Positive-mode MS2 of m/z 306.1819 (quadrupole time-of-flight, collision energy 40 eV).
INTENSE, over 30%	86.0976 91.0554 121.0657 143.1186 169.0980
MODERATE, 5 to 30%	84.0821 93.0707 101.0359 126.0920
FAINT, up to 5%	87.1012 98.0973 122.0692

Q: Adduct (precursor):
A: [M+H]+
Q: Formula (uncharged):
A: C16H23N3O3
Q: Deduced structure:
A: COc1ccccc1CNC(=O)NCC(=O)N1CCCCC1
